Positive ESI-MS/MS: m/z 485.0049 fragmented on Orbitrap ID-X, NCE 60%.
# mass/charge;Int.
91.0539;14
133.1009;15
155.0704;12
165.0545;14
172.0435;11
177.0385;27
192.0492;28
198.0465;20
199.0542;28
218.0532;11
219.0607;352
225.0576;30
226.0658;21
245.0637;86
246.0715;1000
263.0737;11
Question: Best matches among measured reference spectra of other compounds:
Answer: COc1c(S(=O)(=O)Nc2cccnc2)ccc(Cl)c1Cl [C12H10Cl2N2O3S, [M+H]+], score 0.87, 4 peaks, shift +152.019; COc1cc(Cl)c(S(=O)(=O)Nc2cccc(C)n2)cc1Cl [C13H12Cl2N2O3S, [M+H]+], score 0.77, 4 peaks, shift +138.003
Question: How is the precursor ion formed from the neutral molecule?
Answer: [M+H]+
Question: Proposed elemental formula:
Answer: C19H12Cl2F2N4O3S
Question: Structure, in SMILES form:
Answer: c1c(Cl)cc(CO)c(Cl)c1S(=O)(=O)Nc1ccc(F)c(C#Cc2cnc(N)nc2)c1F
Question: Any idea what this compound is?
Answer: GCN2-IN-6
